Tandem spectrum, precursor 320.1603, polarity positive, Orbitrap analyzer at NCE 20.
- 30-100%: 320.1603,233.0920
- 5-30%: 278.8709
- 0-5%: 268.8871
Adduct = [M+H]+
Neutral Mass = 319.1532
Formula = C16H21N3O4
Fragments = 233.0920 C12H13N2O3+
Neutral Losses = C4H9NO (morpholine) to 233.0920
Groups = amide; aniline nitrogen; benzene ring; morpholine
Smiles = Nc1cc(C(=O)N2CCOCC2)cc(C(=O)N2CCOCC2)c1
